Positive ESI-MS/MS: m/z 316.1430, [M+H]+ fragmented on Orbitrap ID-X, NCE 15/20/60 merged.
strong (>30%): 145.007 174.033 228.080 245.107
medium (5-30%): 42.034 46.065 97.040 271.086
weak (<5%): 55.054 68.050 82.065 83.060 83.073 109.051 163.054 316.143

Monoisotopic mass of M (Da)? 315.1365
Which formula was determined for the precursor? C12H22N5O3S+
Composition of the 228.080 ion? C9H14N3O2S+
What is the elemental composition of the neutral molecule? C12H21N5O3S
In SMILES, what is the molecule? CCNC(=O)NC1CCN(S(=O)(=O)c2cnn(C)c2)CC1
